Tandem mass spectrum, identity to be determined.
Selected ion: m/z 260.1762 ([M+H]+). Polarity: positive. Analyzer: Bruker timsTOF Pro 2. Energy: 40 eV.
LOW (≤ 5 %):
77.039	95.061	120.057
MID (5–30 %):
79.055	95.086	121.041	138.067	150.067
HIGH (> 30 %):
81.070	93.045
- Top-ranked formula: C15H21N3O
- What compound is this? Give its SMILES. C12CCCCC1CCCN2C(=O)c1ccnc(C)n1
